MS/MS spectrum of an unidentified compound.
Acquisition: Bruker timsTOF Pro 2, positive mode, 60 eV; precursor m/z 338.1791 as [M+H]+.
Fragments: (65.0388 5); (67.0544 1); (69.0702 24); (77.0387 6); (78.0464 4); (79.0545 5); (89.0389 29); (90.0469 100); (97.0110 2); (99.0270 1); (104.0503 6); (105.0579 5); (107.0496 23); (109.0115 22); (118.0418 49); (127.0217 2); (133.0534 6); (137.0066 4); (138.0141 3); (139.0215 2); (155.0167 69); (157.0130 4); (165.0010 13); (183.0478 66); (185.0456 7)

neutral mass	337.1712
diagnostic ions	77.0387 = phenyl
formula	C18H27NO3S
smiles	CC1CC(C)CC(NC(=O)Cc2cccc(S(=O)(=O)CC)c2)C1
name	N-(3,5-dimethylcyclohexyl)-2-[3-(ethanesulfonyl)phenyl]acetamide
